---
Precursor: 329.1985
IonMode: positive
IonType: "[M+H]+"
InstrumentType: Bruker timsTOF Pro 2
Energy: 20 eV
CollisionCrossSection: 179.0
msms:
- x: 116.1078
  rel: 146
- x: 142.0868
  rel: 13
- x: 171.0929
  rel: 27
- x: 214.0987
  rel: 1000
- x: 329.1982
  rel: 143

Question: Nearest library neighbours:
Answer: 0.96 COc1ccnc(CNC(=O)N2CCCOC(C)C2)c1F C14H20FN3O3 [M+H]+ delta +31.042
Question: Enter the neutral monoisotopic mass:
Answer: 328.1899
Question: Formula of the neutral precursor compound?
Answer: C18H24N4O2
Question: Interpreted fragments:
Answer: 214.0987 C12H12N3O+; 116.1078 C6H14NO+
Question: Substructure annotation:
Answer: urea, benzene ring, morpholine, pyrazole
Question: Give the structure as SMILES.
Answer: CC1(C)CN(C(=O)NCCc2ccn(-c3ccccc3)n2)CCO1
